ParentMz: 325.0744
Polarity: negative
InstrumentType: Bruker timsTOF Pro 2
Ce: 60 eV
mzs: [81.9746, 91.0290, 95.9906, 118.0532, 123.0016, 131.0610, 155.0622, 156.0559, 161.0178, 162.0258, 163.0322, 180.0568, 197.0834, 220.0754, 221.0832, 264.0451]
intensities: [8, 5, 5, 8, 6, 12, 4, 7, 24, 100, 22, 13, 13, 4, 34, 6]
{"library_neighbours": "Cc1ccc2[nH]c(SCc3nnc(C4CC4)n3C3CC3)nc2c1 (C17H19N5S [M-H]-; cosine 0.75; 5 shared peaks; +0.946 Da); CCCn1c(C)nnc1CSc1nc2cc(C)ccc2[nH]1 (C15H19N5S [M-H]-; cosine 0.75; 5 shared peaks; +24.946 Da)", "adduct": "[M-H]-", "candidate_formulas": "C14H13F3N4S (+1.1 ppm), C12H19FO7S (-5.8 ppm), C11H19F5OS2 (+5.9 ppm), C14H18F4S2 (+9.4 ppm), C13H15FN4O3S (-9.9 ppm); 79 CHNOPSFCl formulas within 10 ppm", "formula": "C14H13F3N4S", "smiles": "Cc1ccc2[nH]c(SCc3nccn3CC(F)(F)F)nc2c1"}
